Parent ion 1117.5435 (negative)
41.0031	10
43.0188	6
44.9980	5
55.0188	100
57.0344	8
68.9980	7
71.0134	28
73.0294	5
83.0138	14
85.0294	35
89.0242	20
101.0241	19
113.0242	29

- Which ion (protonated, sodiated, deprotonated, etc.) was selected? [M-H]-
- Neutral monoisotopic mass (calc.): 1118.5509
- Proposed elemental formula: C54H86O24
- Identify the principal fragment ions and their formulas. 113.0242 C5H5O3-, 85.0294 C4H5O2-, 55.0188 C3H3O-
- Do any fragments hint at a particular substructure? 113.0242 = hexuronic-acid or hexose ring fragment
- Putative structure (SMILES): C1(O)C(OC2CCC3(C)C(CCC4(C)C3CC=C3C5CC(C)(C)CCC5(C(=O)OC5OC(CO)C(O)C(O)C5O)CCC34C)C2(C)C)OC(C(=O)O)C(OC2OC(CO)C(O)C(O)C2O)C1OC1OC(CO)C(O)C(O)C1O
- Instrument: Orbitrap ID-X, MSn scans merged into one pseudo-MS2
- Collision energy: NCE 20/40/45/60 merged
